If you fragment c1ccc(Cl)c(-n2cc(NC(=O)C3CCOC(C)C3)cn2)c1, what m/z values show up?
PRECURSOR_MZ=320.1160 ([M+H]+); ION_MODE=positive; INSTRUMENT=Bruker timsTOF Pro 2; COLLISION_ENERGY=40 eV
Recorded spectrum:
- ABUNDANT: 81.0701 127.0765 132.0691 138.0111 192.0328 194.0486
- LESS ABUNDANT: 159.0799
